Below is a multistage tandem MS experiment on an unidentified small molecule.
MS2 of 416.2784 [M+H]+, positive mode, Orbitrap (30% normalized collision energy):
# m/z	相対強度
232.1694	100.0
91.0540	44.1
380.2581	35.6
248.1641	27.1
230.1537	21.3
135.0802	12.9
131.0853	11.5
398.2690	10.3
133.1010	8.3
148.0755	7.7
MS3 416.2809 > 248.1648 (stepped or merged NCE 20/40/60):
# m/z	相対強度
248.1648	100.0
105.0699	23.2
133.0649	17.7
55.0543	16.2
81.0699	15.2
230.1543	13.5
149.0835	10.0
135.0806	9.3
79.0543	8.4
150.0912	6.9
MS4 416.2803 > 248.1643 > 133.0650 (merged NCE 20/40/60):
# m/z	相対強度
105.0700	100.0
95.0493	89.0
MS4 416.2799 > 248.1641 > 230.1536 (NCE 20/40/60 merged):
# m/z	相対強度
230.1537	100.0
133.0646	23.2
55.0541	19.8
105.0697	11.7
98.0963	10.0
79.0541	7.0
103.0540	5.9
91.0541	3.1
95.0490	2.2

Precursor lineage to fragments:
C25H38NO4+ -(C10H16O2)-> C15H22NO2+ -(C6H13NO)-> C9H9O+
C25H38NO4+ -(C10H16O2)-> C15H22NO2+ -(H2O)-> C15H20NO+
1. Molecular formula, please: C25H37NO4
2. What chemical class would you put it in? Benzene and substituted derivatives / Benzyl alcohols
3. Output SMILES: OCc1cc(C(O)CNCCCCCCOCCCCc2ccccc2)ccc1O
4. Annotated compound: salmeterol
